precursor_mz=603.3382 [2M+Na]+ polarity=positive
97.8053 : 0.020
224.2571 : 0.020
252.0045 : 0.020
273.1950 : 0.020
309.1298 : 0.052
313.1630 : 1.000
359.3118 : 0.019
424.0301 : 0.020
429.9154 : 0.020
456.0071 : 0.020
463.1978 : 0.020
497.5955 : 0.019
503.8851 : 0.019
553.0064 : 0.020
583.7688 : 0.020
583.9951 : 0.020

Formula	C15H22N4O2
Fragments	313.1630 C15H22N4NaO2+
Smiles	O=C(C1CCN(c2cnccn2)CC1)N1CCCC1CO
Name	[(2R)-1-[1-(pyrazin-2-yl)piperidine-4-carbonyl]pyrrolidin-2-yl]methanol
Instrument	Bruker timsTOF Pro 2
Collision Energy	60 eV
Ccs	288.6
